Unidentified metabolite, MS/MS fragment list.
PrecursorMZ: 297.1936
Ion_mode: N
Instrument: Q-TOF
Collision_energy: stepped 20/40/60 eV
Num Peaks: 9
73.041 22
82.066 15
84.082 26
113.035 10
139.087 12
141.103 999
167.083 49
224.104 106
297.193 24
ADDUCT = [M-H]-
FORMULA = C14H26N4O3
GROUPS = amide; urea
SMILES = CCN(CC)C(=O)CNC(=O)NCC(=O)NC1CCCC1
